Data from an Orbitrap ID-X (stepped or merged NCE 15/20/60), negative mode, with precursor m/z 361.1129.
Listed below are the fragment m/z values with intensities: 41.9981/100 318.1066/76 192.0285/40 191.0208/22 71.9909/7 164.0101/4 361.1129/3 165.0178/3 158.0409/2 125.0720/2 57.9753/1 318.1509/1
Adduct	[M-H]-
Candidate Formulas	C12H19F5N4OS (+0.6 ppm), C9H23FN6O4S2 (-1.2 ppm), C17H19FN4O2S (-3.0 ppm), C17H16F2N4O3 (+3.1 ppm), C17H24F2O2S2 (+4.4 ppm); 56 CHNOPSFCl formulas within 5 ppm
Formula	C17H19FN4O2S
Fragments	318.1066 C16H17FN3OS-, 192.0285 C10H7FNS-, 41.9981 CNO-
Neutral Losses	CHNO (isocyanic acid) to 318.1066
Smiles	NC(=O)Nc1cc(-c2cccc(F)c2)sc1C(=O)NC1CCCNC1
